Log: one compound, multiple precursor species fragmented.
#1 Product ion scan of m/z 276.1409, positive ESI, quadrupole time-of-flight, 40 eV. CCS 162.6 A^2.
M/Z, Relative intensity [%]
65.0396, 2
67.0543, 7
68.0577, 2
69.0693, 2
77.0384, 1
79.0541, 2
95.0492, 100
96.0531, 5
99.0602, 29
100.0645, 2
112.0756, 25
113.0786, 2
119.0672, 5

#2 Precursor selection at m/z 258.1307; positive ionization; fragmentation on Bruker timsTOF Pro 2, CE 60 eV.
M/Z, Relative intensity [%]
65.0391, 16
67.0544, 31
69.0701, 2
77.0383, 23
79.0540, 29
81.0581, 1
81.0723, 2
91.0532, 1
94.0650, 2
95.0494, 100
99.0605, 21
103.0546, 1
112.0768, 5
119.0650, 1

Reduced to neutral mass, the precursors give 275.1336 from 276.1409 as [M+H]+; 275.1340 from 258.1307 as [M+H-H2O]+.
{"formula": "C13H19F2NO3", "fragments": "from the [M+H-H2O]+ precursor, 99.0605 C6H8F+, 95.0494 C6H7O+, 79.0540 C6H7+, 77.0383 C6H5+, 67.0544 C5H7+", "smiles": "O=C(NC1CCCC1C(=O)O)C1CCC(F)(F)CC1"}
